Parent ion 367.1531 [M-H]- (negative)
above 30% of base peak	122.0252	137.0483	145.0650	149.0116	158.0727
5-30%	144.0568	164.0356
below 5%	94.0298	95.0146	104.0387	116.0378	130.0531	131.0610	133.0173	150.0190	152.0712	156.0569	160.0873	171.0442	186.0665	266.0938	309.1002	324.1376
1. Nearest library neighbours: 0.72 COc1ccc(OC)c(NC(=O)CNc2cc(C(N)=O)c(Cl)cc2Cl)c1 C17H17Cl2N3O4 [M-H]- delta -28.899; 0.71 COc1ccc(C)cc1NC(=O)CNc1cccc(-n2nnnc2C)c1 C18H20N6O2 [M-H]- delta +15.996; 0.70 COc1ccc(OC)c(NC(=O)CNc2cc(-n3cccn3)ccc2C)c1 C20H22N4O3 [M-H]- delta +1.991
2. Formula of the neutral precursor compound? C18H20N6O3
3. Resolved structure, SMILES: COc1ccc(OC)c(NC(=O)CNc2cccc(-n3nnnc3C)c2)c1
4. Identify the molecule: N-(2,5-dimethoxyphenyl)-2-{[3-(5-methyl-1H-1,2,3,4-tetrazol-1-yl)phenyl]amino}acetamide
5. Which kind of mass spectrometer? Bruker timsTOF Pro 2
6. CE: 40 eV
7. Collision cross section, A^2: 195.4
